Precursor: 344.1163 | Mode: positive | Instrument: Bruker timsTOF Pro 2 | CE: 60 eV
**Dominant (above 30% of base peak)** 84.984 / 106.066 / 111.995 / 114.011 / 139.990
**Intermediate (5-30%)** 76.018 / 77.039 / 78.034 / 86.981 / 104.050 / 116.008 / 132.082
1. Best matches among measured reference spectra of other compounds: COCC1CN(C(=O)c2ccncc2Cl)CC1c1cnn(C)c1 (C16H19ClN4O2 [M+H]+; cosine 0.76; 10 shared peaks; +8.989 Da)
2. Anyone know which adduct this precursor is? [M+H]+
3. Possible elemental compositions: C18H18ClN3O2 (+0.8 ppm), C10H19ClF5N3O2 (+1.2 ppm), C13H21ClF3N3S (-1.9 ppm), C17H23Cl2NO2 (-4.5 ppm); 67 CHNOPSFCl formulas within 10 ppm
4. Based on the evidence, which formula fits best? C18H18ClN3O2
5. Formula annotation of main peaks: 139.990 C6H3ClNO+; 114.011 C5H5ClN+; 111.995 C5H3ClN+; 106.066 C7H8N+; 104.050 C7H6N+; 78.034 C5H4N+; 77.039 C6H5+; 76.018 C5H2N+
6. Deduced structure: CCN(C(=O)c1ccncc1Cl)C1CCN(c2ccccc2)C1=O
